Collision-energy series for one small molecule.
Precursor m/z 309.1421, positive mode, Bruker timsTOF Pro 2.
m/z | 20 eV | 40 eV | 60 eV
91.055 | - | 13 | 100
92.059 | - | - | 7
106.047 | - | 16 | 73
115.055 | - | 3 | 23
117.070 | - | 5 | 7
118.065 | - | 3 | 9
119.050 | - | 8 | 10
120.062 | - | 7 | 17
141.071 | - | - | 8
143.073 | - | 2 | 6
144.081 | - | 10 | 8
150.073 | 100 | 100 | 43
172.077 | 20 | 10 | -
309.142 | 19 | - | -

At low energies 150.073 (C6H10F2NO+) dominates the spectrum; 91.055 (C4H8FO+) does so at high energies.
Adduct: [M+H]+
Fragment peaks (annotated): 150.073 C6H10F2NO+, 120.062 C5H8F2N+, 115.055 C6H8FO+, 106.047 C4H6F2N+, 91.055 C4H8FO+
Molecular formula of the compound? C16H18F2N2O2
Give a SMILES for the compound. Cc1ccc(-c2cc(CN3CCOCC(F)(F)C3)on2)cc1
